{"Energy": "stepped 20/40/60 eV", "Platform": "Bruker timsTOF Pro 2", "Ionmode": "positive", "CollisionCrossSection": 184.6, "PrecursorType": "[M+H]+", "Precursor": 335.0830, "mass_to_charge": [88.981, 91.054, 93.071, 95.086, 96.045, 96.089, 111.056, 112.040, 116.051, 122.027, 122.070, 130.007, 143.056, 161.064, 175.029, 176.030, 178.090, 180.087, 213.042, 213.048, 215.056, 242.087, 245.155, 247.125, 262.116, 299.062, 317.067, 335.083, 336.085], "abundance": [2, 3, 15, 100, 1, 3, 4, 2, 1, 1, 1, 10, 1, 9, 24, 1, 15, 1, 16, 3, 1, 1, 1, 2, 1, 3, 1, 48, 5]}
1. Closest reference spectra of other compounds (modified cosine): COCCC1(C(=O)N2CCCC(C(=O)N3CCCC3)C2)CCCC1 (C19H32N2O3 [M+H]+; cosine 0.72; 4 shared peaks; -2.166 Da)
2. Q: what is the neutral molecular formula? C13H19ClN2O4S
3. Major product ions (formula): 213.042 C9H10ClN2O2+, 178.090 C7H16NO2S+, 130.007 C5H5ClNO+, 95.086 C7H11+, 93.071 C7H9+
4. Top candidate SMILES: C1(NC(=O)Cc2c(C)noc2Cl)CCS(=O)(=O)C(C)(C)C1
